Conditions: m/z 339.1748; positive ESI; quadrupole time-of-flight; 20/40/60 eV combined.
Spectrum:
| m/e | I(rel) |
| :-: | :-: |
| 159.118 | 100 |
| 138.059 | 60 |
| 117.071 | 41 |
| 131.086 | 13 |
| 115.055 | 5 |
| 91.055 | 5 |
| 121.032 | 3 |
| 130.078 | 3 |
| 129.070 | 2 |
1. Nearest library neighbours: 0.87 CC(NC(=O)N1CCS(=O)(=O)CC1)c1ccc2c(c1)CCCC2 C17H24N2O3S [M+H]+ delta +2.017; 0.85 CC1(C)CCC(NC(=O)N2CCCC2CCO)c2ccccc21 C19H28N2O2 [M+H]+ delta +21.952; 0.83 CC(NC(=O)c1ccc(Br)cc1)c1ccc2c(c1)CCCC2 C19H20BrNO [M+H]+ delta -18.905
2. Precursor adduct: [M+H]+
3. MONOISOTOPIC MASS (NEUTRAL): 338.1664
4. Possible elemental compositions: C25H22O (+1.4 ppm), C22H23FO2 (-2.0 ppm), C17H26N2O3S (+3.3 ppm), C16H28ClFO4 (+4.5 ppm), C17H23FN2O4 (+9.9 ppm); 42 CHNOPSFCl formulas within 10 ppm
5. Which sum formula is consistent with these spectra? C17H26N2O3S
6. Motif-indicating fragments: 91.055 = benzyl/tropylium
7. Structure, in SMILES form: CCS(=O)(=O)CCNC(=O)NC(C)c1ccc2c(c1)CCCC2
